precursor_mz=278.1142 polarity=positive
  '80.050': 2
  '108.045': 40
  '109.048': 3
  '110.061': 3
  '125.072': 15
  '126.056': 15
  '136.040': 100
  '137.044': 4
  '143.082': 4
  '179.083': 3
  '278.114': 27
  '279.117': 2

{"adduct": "[M+H]+", "neutral_mass": "277.1063", "formula": "C13H15N3O4", "fragments": "143.082 C6H11N2O2+, 136.040 C7H6NO2+, 126.056 C6H8NO2+, 125.072 C6H9N2O+, 110.061 C6H8NO+, 108.045 C6H6NO+", "groups": "amide, imide", "smiles": "O=C(NCCN1C(=O)CCC1=O)c1conc1C1CC1", "instrument": "Bruker timsTOF Pro 2", "collision_energy": "20 eV"}
